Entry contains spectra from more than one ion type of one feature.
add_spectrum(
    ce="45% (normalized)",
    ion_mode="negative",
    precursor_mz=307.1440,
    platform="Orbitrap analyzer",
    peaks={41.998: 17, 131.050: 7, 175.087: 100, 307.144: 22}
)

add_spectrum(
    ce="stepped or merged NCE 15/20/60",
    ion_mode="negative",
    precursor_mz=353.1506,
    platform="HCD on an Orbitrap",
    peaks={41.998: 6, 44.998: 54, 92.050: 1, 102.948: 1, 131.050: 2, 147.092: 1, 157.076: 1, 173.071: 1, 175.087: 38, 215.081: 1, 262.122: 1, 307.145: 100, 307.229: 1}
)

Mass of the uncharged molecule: 308.1513 from 307.1440 as [M-H]-; 308.1524 from 353.1506 as [M+HCOO]-.
Assigned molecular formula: C19H20N2O2. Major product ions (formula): from the [M-H]- precursor, 175.087 C10H11N2O-; 131.050 C9H7O-; 41.998 CNO-. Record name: N-[3-(2-oxopyrrolidin-1-yl)phenyl]-3-phenylpropanamide. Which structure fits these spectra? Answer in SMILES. O=C(CCc1ccccc1)Nc1cccc(N2CCCC2=O)c1.
